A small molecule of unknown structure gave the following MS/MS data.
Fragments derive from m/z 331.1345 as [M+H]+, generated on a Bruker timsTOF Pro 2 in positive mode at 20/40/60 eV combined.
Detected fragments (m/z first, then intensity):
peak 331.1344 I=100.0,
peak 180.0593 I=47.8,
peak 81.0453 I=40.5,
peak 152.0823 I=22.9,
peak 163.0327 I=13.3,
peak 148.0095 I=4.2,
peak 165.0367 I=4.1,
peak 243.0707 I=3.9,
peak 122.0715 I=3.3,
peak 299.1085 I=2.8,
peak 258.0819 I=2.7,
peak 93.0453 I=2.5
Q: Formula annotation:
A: C15H18N6OS
Q: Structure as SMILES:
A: c1(CC)cc2c(NCc3cnc(COC)nc3N)ncnc2s1
